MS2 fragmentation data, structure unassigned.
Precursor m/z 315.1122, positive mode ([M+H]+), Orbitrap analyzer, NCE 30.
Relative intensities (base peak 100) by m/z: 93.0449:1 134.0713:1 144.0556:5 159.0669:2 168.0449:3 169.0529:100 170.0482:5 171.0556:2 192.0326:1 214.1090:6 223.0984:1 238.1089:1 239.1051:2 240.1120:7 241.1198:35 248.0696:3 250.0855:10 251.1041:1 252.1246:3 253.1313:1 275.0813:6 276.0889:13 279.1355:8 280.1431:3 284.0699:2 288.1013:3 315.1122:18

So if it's [M+H]+, the molecule itself is 315.1122 - 1.0073 = 314.1049 Da.
Entry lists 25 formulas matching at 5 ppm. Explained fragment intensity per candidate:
C12H18N4O4S +0.2 ppm, 68%
C15H15ClN6 +0.8 ppm, 99%
C11H16FN6O2P -2.3 ppm, 71%
C12H16ClFN6O -2.8 ppm, 58%
C9H19FN4O5S -3.5 ppm, 84%
m/z 279.1355 fits C15H15ClN6 (as C15H15N6+) and rules out C9H19FN4O5S.
Fragment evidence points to C15H15ClN6; deviation +0.8 ppm, 11 rings plus double bonds.
Main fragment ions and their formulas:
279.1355 C15H15N6+, loss of hydrogen chloride (ClH)
276.0889 C12H13ClN6+, loss of C3H3
250.0855 C11H13ClN5+, loss of C4H3N
241.1198 C12H13N6+, loss of C3H3Cl
240.1120 C12H12N6+, loss of C3H4Cl
Rough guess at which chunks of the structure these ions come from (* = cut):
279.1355 *c1c(-n2ncc(C#N)c2N(C)CC#C)nn2c1CCCC2
276.0889 *N(C)c1c(C#N)cnn1-c1nn2c(c1Cl)CCCC2
250.0855 *c1cnn(-c2nn3c(c2Cl)CCCC3)c1N(*)C
241.1198 *c1c(-n2ncc(C#N)c2N(*)C)nn2c1CCCC2
Taken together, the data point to Pyraclonil (C15H15ClN6; C#CCN(C)c1c(C#N)cnn1-c1nn2c(c1Cl)CCCC2).
